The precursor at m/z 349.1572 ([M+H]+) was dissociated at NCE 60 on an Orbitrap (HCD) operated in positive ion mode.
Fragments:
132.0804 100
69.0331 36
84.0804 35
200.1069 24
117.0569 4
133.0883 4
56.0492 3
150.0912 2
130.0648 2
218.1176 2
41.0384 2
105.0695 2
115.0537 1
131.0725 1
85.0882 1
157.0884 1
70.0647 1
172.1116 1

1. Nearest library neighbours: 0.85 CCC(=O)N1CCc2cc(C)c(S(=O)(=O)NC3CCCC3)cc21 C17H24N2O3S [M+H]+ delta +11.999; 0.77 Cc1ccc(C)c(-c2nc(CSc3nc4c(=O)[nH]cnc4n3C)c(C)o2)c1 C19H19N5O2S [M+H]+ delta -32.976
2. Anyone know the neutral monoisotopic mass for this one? 348.1508
3. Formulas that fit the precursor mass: C17H26ClFO4 (-1.3 ppm), C20H25ClO3 (+2.0 ppm), C18H24N2O3S (-2.4 ppm); 36 CHNOPSFCl formulas within 5 ppm
4. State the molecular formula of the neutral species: C18H24N2O3S
5. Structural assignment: Cc1cc2c(cc1S(=O)(=O)N1CCCCC1)N(C(=O)C1CC1)CC2
6. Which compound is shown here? 1-CYCLOPROPANECARBONYL-5-METHYL-6-(PIPERIDINE-1-SULFONYL)-2,3-DIHYDRO-1H-INDOLE
